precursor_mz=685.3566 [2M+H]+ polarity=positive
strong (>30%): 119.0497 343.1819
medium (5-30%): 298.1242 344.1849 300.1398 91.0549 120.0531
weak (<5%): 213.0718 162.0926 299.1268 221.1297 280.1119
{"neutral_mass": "342.1744", "formula": "C20H23FN2O2", "groups": "amide, alcohol, tertiary amine, benzene ring, pyrrolidine, aryl fluoride", "smiles": "CN(C)Cc1cccc(C(=O)N2CC(O)CC2c2ccc(F)cc2)c1", "name": "1-{3-[(dimethylamino)methyl]benzoyl}-5-(4-fluorophenyl)pyrrolidin-3-ol", "instrument": "Bruker timsTOF Pro 2", "collision_energy": "60 eV", "ccs": "250.8"}
